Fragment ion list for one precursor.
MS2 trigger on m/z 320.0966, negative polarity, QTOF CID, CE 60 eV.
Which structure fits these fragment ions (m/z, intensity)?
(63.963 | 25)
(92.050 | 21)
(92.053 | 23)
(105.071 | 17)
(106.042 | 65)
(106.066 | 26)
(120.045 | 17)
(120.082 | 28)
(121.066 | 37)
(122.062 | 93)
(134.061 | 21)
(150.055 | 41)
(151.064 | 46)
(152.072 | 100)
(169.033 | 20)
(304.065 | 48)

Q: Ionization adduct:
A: [M-H]-
Q: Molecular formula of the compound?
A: C16H19NO4S
Q: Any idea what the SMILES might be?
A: CCc1cccc(S(=O)(=O)Nc2cc(CO)cc(CO)c2)c1
